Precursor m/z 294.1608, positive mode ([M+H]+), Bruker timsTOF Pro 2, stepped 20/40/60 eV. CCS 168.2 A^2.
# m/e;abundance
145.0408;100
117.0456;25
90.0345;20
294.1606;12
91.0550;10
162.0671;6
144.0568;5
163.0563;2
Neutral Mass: 293.1528
Candidate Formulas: C10H21ClFN7 (+1.4 ppm), C18H19N3O (+2.4 ppm), C10H23N5O3S (+4.6 ppm), C13H25FNO3P (-7.1 ppm), C11H16FN9 (+7.7 ppm); 16 CHNOPSFCl formulas within 10 ppm
Formula: C18H19N3O
Fragments: 162.0671 C8H8N3O+; 145.0408 C8H5N2O+; 144.0568 C8H6N3+; 117.0456 C7H5N2+; 91.0550 C7H7+
Smiles: CCC(Cc1ccccc1)NC(=O)c1cccc2cn[nH]c12
